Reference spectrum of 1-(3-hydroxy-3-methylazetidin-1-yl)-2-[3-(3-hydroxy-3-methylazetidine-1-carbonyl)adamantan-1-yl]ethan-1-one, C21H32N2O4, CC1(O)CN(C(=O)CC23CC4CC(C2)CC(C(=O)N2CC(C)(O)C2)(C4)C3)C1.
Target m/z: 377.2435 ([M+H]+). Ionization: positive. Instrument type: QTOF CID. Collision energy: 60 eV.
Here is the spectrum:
290.175 19 C17H24NO3+
262.180 26 C16H24NO2+
248.165 95 C15H22NO2+
220.170 27 C14H22NO+
206.118 39 C12H16NO2+
175.112 17 C12H15O+
161.097 38 C11H13O+
147.117 39 C11H15+
135.117 18 C10H15+
133.102 100 C10H13+
119.087 13
114.055 70 C5H8NO2+
105.070 73
105.034 30
93.070 40
91.055 66
88.076 52 C4H10NO+
84.044 17 C4H6NO+
77.038 13
70.065 43 C4H8N+
CCS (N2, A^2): 197.3
